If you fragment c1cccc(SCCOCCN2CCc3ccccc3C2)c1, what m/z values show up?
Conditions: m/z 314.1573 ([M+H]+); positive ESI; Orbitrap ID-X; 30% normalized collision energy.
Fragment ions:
mz = [109.0106, 135.0261, 137.0418, 160.1120, 181.0681, 314.1573]
intensity = [0.04, 0.11, 1.00, 0.42, 0.05, 0.25]
